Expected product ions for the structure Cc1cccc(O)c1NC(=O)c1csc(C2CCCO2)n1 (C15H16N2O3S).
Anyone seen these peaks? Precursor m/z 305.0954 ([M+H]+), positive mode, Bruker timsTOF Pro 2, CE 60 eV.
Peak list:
71.0492,1.00 77.0385,0.07 79.0540,0.05 111.9855,0.09 146.0605,0.13 158.0598,0.07 182.0264,0.06 190.0319,0.09
CCS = 169.2
